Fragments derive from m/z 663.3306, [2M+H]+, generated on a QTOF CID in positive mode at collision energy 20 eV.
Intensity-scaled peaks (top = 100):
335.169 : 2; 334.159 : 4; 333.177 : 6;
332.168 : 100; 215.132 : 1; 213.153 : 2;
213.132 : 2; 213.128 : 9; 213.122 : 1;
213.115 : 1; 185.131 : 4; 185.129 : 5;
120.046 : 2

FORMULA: C19H25NO2S
SMILES: O=C(N1CCS(=O)CC1)C1(Cc2ccccc2)CC2CCC1C2
